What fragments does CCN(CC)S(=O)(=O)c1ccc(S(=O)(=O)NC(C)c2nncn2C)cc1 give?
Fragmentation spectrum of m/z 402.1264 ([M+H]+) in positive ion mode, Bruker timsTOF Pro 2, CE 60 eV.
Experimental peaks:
over 30% | 197.051; 139.994; 110.072 [C5H8N3+]; 84.056 [C3H6N3+]
5 to 30% | 133.090; 76.031 [C6H4+]; 69.045
up to 5% | 199.048; 111.068 [C4H7N4+]; 91.055; 82.040 [C3H4N3+]; 72.081 [C4H10N+]
Ion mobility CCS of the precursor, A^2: 185.1
